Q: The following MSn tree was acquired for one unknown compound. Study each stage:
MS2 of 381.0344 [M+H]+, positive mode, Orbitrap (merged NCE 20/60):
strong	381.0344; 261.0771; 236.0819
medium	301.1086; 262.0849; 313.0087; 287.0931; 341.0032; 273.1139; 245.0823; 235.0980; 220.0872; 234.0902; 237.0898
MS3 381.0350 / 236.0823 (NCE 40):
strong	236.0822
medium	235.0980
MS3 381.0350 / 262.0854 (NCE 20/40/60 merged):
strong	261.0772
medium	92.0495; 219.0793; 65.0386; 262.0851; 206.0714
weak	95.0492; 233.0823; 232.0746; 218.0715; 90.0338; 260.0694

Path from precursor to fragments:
C18H14BrN4O+, minus C3H4Br gives C15H10N4O+
Provide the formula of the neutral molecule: C18H13BrN4O
Classification: Organoheterocyclic compounds > Diazanaphthalenes > Benzodiazines
Please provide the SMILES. CC#CC(=O)Nc1ccc2ncnc(Nc3cccc(Br)c3)c2c1
